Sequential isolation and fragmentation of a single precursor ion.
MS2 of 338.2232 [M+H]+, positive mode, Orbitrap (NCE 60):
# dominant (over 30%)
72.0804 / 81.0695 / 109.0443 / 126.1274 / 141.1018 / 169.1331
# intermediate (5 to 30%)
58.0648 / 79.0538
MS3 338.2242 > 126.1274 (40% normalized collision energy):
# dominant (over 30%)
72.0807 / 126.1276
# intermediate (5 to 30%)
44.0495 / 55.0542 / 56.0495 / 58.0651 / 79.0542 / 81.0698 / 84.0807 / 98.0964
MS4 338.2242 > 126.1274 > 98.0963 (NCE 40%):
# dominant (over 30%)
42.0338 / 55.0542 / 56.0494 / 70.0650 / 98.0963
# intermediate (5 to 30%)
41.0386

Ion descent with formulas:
C18H29FN3O2+ -(C10H13FN2O2)-> C8H16N+ -(C2H4)-> C6H12N+
Formula	C18H28FN3O2
Smiles	CCN1CCCCC1CNC(=O)NCC(CO)c1ccc(F)cc1
